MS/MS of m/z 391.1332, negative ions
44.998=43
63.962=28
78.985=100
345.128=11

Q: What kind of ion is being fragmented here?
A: [M+HCOO]-
Q: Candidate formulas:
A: C18H22N2O3S (-0.3 ppm), C17H24ClFO4 (+0.8 ppm), C13H25F3N2OS2 (-3.0 ppm); 39 CHNOPSFCl formulas within 5 ppm
Q: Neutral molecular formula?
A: C18H22N2O3S
Q: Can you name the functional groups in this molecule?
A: amide; sulfonamide; benzene ring
Q: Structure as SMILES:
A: c1ccc(CN(CC(=O)NCc2ccc(C)cc2)S(C)(=O)=O)cc1
Q: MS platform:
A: Orbitrap ID-X
Q: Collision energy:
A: stepped or merged NCE 15/20/60
